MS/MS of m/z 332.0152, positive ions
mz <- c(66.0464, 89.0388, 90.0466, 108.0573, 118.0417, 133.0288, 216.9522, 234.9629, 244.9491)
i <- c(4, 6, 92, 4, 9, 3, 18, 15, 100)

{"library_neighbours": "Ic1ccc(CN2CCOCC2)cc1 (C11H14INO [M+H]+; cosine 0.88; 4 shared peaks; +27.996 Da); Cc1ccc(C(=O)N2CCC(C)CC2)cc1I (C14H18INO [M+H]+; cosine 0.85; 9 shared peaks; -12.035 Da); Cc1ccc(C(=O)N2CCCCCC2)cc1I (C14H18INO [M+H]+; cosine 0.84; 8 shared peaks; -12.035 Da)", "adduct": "[M+H]+", "formula": "C12H14INO2", "fragments": "216.9522 C7H6I+, 118.0417 C8H6O+, 90.0466 C7H6+", "groups": "amide; benzene ring; morpholine", "smiles": "Cc1ccc(C(=O)N2CCOCC2)cc1I", "instrument": "Orbitrap ID-X", "collision_energy": "60% (normalized)"}
